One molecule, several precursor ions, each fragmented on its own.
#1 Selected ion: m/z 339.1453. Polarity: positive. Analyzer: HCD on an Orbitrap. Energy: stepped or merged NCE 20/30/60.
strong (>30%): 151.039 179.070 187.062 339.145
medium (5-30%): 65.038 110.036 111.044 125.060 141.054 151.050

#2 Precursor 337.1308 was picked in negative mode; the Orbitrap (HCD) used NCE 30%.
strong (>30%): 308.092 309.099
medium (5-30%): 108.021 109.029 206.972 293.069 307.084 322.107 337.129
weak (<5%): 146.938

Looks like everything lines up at 338.1380 from 339.1453 as [M+H]+, 338.1381 from 337.1308 as [M-H]- neutral.
Give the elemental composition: C18H18N4O3. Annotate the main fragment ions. from the [M-H]- precursor, 322.107 C17H14N4O3-, 309.099 C16H13N4O3-, 308.092 C16H12N4O3-, 307.084 C16H11N4O3-, 293.069 C15H9N4O3-. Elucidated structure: c1(OCC)ccc(C(=O)Nc2cccc(-c3ncn[nH]3)c2)cc1OC.
